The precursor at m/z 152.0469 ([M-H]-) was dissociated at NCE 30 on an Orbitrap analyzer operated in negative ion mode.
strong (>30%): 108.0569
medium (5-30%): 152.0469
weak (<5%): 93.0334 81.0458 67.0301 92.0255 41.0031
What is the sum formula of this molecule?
C6H7N3O2
Enter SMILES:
CNc1cnc(C(=O)O)cn1
Any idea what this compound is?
5-(methylamino)pyrazine-2-carboxylic acid
